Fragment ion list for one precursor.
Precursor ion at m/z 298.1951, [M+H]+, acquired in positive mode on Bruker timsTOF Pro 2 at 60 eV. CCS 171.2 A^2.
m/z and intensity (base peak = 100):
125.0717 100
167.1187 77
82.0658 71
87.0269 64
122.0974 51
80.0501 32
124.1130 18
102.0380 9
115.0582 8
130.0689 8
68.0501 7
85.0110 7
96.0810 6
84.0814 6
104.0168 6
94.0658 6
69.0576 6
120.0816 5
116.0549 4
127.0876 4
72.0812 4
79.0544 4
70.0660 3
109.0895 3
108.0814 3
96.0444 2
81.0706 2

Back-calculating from [M+H]+, 298.1951 - 1.0073 yields a neutral mass of 297.1878 Da.
10 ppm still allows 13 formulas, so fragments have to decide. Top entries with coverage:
C15H27N3OS +1.1 ppm, 100%
C8H24FN9S +6.3 ppm, 61%
C15H24FN3O2 +8.6 ppm, 80%
With C15H27N3OS, the peak at m/z 87.0269 becomes C4H7S+; with C15H24FN3O2 it stays unassigned.
Record: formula C15H27N3OS; mass accuracy +1.1 ppm; RDBE 4; chosen by fragment support.
Observed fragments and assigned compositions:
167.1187 C9H15N2O+, loss of C6H13NS
125.0717 C6H9N2O+, loss of C9H19NS
122.0974 C8H12N+, loss of C7H16N2OS
87.0269 C4H7S+, loss of C11H21N3O
82.0658 C5H8N+, loss of C10H20N2OS
Fragments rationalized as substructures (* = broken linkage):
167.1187 *C(=O)NCC1CCN(C2CC2)C1
125.0717 *C(=O)NCC1CCN(*)C1
122.0974 *CC1CCN(C2CC2)C1
These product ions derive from CC1(C)CN(C(=O)NCC2CCN(C3CC3)C2)CCS1, molecular formula C15H27N3OS.
